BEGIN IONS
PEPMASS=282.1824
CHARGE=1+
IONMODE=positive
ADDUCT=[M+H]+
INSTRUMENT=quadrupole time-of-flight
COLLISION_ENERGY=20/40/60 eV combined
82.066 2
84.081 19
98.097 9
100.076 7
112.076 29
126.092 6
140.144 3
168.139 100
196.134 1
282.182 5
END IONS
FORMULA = C14H23N3O3
NAME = 1-{1-[3-(methoxymethyl)-1,2,4-oxadiazol-5-yl]-3-methylbutyl}piperidin-2-one
SMILES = COCc1noc(C(CC(C)C)N2CCCCC2=O)n1
